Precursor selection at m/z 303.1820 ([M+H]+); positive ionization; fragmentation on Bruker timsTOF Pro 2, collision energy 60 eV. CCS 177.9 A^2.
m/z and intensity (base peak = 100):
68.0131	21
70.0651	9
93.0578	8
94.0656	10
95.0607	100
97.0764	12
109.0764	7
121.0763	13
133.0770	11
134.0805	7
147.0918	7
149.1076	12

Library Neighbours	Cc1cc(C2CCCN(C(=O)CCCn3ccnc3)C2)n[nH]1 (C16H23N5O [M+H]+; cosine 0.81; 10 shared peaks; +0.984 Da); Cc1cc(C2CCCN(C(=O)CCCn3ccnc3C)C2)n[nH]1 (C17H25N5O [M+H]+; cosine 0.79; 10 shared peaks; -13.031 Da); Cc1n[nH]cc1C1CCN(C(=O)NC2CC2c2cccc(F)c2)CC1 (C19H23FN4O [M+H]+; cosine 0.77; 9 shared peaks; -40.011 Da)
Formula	C16H22N4O2
Smiles	[nH]1nc(C2CCCN(C(=O)c3cc(C(C)C)no3)C2)cc1C
